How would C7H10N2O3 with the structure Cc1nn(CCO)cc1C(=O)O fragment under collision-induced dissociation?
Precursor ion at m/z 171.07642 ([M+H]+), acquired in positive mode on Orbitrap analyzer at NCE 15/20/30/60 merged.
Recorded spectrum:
{171.07658, 1000} [C7H11N2O3+]  {127.05011, 182} [C5H7N2O2+]  {45.03338, 148} [C2H5O+]  {153.06584, 119} [C7H9N2O2+]  {83.06013, 88} [C4H7N2+]  {42.03374, 73}  {109.07591, 58} [C6H9N2+]  {56.04930, 48}  {109.03947, 39} [C5H5N2O+]  {127.08648, 38} [C6H11N2O+].
